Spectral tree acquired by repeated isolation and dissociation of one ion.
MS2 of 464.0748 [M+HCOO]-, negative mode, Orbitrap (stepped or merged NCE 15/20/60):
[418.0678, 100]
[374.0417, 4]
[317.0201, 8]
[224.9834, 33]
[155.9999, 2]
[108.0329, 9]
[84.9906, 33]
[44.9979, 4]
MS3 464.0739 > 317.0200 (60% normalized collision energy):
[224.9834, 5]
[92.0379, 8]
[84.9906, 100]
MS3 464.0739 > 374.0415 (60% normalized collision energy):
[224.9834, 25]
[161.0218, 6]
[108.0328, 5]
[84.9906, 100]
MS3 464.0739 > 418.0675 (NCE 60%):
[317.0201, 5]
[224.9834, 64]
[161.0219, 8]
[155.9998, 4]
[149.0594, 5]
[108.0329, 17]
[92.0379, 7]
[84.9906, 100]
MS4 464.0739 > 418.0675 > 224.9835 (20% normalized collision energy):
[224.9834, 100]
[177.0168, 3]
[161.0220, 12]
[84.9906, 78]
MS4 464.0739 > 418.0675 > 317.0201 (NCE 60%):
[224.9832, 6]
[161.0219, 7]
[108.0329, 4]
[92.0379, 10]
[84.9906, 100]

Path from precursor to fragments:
C17H17F3N3O7S- -(CH2O2)-> C16H15F3N3O5S- -(C9H11N3O2)-> C7H4F3O3S-
formula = C16H16F3N3O5S
smiles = CC(O)CNC(=O)c1ncc(S(=O)(=O)c2ccc(OC(F)(F)F)cc2)cc1N
